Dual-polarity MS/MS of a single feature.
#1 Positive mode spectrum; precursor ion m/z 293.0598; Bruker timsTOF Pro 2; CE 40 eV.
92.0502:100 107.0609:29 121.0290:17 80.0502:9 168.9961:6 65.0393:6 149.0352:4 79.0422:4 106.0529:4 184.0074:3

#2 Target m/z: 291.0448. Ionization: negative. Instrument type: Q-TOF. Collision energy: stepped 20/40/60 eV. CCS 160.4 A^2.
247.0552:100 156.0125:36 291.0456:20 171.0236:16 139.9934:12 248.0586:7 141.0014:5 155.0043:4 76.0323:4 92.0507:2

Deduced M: 292.0525 from 293.0598 as [M+H]+; 292.0521 from 291.0448 as [M-H]-.
Neutral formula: C13H12N2O4S. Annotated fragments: from the [M+H]+ precursor, 168.9961 C7H5O3S+, 121.0290 C7H5O2+, 107.0609 C6H7N2+, 92.0502 C6H6N+, 80.0502 C5H6N+. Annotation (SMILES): S(=O)(=O)(NCc1ccccn1)c1ccc(C(=O)O)cc1. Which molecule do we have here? 4-{[(pyridin-2-yl)methyl]sulfamoyl}benzoic acid.
